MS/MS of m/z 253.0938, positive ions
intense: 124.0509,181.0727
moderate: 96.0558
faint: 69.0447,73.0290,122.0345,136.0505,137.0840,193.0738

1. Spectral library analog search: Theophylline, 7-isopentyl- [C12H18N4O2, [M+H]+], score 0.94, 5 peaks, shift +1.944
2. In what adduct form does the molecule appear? [M+H]+
3. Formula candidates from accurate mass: C10H12N4O4 (+2.7 ppm), C12H19Cl2F (+6.9 ppm), C10H15ClF2N2O (+9.6 ppm); 18 CHNOPSFCl formulas within 10 ppm
4. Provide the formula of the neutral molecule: C10H12N4O4
5. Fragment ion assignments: 181.0727 C7H9N4O2+
6. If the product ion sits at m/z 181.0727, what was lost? C3H4O2
7. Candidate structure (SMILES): Cn1c(=O)c2c(ncn2CCC(=O)O)n(C)c1=O
8. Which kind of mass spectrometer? Bruker timsTOF Pro 2
9. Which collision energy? 40 eV
10. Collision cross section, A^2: 153.4
